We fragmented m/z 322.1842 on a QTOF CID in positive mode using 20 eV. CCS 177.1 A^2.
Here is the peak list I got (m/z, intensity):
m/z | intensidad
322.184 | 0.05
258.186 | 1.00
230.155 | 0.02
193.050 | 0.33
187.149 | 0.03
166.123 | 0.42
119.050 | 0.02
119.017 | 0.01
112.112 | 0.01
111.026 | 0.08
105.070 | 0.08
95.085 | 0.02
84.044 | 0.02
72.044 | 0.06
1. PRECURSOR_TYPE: [M+H]+
2. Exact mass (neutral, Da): 321.1763
3. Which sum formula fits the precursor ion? C18H28NO2S+
4. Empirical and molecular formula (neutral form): C18H27NO2S
5. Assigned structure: Cc1ccccc1C1(CNC(=O)CCS(C)=O)CCCCC1
